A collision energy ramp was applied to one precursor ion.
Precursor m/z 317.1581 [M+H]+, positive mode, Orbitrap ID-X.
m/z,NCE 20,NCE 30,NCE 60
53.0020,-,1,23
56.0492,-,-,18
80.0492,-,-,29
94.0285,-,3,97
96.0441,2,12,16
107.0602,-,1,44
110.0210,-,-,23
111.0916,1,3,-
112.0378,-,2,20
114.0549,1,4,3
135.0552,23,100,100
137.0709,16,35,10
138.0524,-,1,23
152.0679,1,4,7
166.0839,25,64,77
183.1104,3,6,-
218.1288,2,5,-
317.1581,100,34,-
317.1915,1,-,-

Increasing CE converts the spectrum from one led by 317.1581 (C14H20F3N4O+) to one led by 135.0552 (C7H7N2O+).
Anyone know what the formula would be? C14H19F3N4O. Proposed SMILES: Cc1ncc(C(=O)NC2CCCN(CC(F)(F)F)C2)c(C)n1.
